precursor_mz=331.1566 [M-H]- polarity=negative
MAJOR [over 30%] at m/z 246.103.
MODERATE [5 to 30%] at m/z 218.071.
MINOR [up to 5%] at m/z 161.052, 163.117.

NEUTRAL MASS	332.1649
FORMULA	C17H21FN4O2
PRECURSOR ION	C17H20FN4O2-
FRAGMENTS	161.052 C9H6FN2-
SMILES	CCN(CC(=O)NC(C)C)C(=O)c1ccc(-n2cccn2)c(F)c1
INSTRUMENT	Bruker timsTOF Pro 2
COLLISION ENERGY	20 eV
CCS	182.4
